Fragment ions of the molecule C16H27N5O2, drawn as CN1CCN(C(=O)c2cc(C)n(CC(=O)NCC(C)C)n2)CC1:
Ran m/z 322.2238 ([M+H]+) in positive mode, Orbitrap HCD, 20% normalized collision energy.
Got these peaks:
Strong [> 30 %]:
322.224
Medium [5–30 %]:
249.135
Weak [≤ 5 %]:
101.107 222.124
